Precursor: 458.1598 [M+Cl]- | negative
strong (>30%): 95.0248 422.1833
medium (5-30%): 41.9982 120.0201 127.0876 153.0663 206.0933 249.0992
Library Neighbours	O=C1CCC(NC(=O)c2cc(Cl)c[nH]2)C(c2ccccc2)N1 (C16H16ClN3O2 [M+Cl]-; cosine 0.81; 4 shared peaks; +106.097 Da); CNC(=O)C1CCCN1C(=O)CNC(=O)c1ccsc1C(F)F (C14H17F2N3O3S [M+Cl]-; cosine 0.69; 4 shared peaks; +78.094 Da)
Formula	C22H25N5O4
Fragments	422.1833 C22H24N5O4-; 95.0248 C4H3N2O-; 41.9982 CNO-
Neutral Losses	ClH (hydrogen chloride) to 422.1833
Diagnostic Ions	41.9982 = cyanate
Groups	amide, benzene ring, piperidine
Smiles	CC(=O)N1CCC(NC(=O)C2CCCCN2C(=O)c2ccc(=O)[nH]n2)c2ccccc21
Instrument	Orbitrap ID-X, MSn scans merged into one pseudo-MS2
Collision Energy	NCE 15/20/40/60 merged
